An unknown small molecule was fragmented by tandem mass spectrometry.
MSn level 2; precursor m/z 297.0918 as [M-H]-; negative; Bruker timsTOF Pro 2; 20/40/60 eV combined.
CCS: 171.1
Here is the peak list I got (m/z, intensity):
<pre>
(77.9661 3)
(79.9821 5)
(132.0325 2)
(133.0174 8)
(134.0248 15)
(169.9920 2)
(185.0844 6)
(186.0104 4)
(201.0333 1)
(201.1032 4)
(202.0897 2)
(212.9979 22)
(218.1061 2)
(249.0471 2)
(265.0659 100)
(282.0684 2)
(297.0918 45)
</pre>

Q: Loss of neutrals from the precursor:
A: CH4O (methanol) to 265.0659
Q: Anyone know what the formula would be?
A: C13H18N2O4S
Q: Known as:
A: N-(2-methoxy-5-sulfamoylphenyl)cyclopentanecarboxamide
Q: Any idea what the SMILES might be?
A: COc1ccc(S(N)(=O)=O)cc1NC(=O)C1CCCC1
